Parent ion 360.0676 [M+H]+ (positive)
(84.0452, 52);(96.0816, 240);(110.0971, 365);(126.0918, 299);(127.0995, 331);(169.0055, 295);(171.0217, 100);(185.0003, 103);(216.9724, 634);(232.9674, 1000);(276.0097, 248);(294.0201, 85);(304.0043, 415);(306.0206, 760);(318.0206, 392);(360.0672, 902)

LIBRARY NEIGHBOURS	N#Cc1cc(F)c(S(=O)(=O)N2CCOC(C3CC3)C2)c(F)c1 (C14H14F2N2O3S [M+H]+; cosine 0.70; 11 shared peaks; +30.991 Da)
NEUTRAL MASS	359.0594
FORMULA	C15H18ClNO5S
PRECURSOR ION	C15H19ClNO5S+
FRAGMENTS	306.0206 C11H13ClNO5S+, 232.9674 C8H6ClO4S+, 216.9724 C8H6ClO3S+
SMILES	O=S(=O)(c1cc2c(cc1Cl)OCCO2)N1CCOC(C2CC2)C1
NAME	4-[(7-chloro-2,3-dihydro-1,4-benzodioxin-6-yl)sulfonyl]-2-cyclopropylmorpholine
INSTRUMENT	Bruker timsTOF Pro 2
COLLISION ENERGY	20 eV
CCS	176.1
